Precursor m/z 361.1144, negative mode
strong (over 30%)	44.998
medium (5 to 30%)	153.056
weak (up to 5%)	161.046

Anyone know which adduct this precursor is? [M+HCOO]-. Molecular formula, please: C14H20O8. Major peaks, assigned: 153.056 C8H9O3-; 44.998 CHO2-. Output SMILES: COc1cc(CO)ccc1OC1OC(CO)C(O)C(O)C1O. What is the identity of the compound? vanilloloside. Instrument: Orbitrap ID-X. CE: NCE 20%.
